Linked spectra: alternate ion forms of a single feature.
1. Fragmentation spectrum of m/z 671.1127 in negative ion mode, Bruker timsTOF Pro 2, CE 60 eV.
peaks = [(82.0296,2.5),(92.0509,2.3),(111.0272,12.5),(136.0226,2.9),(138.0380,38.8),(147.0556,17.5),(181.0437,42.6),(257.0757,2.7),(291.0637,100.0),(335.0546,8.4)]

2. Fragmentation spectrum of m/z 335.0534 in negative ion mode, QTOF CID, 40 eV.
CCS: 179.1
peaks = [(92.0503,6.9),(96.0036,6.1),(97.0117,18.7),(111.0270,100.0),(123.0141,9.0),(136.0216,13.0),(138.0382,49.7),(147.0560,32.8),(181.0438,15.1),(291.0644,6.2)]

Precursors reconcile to 336.0600 from 671.1127 as [2M-H]-; 336.0607 from 335.0534 as [M-H]-.
Molecular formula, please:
C15H16N2O3S2
Annotate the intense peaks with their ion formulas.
from the [2M-H]- precursor, 291.0637 C14H15N2OS2-; 181.0437 C8H9N2OS-; 138.0380 C7H8NS-; 111.0272 C6H7S-
What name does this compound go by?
6-oxo-2-(1,3-thiazol-4-yl)-1-[2-(thiophen-2-yl)ethyl]piperidine-3-carboxylic acid
Report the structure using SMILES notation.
O=C(O)C1CCC(=O)N(CCc2cccs2)C1c1cscn1
